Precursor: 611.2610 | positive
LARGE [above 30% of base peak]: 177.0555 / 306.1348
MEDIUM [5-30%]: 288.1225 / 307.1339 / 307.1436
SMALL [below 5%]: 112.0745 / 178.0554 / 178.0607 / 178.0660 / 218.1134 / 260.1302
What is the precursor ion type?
[2M+H]+
Molecule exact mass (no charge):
305.1263
Formula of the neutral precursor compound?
C16H19NO5
Give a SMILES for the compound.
O=C(O)C1CCCN(C(=O)c2ccc3c(c2)OCCCO3)C1
Instrument:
Bruker timsTOF Pro 2
Collision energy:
40 eV
CCS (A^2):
236.2
